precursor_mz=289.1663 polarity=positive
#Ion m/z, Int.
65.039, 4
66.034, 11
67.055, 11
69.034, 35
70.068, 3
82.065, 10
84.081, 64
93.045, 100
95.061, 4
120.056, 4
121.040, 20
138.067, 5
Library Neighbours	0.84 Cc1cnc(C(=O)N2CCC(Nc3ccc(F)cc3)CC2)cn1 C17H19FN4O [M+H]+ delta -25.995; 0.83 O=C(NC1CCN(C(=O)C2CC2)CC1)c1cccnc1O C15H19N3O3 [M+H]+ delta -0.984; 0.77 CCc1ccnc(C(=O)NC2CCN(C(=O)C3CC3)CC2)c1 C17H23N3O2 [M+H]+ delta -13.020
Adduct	[M+H]+
Formula	C15H20N4O2
Fragments	93.045 C5H5N2+; 84.081 C5H10N+; 69.034 C4H5O+
Groups	amide; piperidine
Smiles	C(=O)(NC1CCN(C(=O)C2CC2)CC1)c1cnc(C)cn1
Instrument	Bruker timsTOF Pro 2
Collision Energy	60 eV
Ccs	169.1
